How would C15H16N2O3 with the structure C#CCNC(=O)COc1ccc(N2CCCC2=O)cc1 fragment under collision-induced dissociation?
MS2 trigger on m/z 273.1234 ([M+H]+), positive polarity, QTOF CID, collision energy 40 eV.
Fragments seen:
big peaks:
96.044 [C5H6NO+], 122.061 [C7H8NO+]
mid-size peaks:
69.033 [C4H5O+], 91.054 [C7H7+], 97.053 [C5H7NO+], 105.070, 106.065 [C7H8N+], 160.077 [C10H10NO+], 162.093 [C10H12NO+], 176.073 [C10H10NO2+], 177.078 [C10H11NO2+], 178.086 [C10H12NO2+], 190.087 [C11H12NO2+]
small peaks:
77.038 [C6H5+], 94.064 [C6H8N+], 108.044 [C6H6NO+], 117.058 [C8H7N+], 132.045 [C8H6NO+], 148.078 [C9H10NO+], 172.076 [C11H10NO+]
